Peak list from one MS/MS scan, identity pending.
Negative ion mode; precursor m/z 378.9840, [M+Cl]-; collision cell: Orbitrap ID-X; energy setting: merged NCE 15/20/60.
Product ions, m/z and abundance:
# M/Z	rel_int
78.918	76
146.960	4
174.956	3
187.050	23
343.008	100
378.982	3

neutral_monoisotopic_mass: 344.0160
Major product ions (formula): 187.050 C10H7N2O2-; 78.918 Br-
Which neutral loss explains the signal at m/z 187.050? C6H6BrCl
What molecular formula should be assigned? C16H13BrN2O2
Propose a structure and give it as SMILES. CN1C(=O)Cc2cc(NC(=O)c3cccc(Br)c3)ccc21
